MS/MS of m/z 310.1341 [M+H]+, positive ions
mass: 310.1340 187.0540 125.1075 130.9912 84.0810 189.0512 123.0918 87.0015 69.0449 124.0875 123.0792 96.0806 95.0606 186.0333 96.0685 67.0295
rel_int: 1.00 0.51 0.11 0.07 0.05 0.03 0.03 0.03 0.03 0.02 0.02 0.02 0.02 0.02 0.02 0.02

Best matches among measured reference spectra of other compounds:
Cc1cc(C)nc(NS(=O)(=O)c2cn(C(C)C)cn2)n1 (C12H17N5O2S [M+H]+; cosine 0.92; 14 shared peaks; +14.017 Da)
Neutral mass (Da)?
309.1259
Formula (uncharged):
C13H19N5O2S
Any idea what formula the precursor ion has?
C13H20N5O2S+
Assigned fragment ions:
187.0540 C7H11N2O2S+; 130.9912 C3H3N2O2S+; 125.1075 C7H13N2+; 123.0918 C7H11N2+
Give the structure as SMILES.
Cc1cc(C)nc(NS(=O)(=O)c2cn(CC(C)C)cn2)n1
Any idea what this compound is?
N-(4,6-dimethylpyrimidin-2-yl)-1-(2-methylpropyl)-1H-imidazole-4-sulfonamide
Which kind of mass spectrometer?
Bruker timsTOF Pro 2
CE:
stepped 20/40/60 eV
Collision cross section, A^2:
172.7
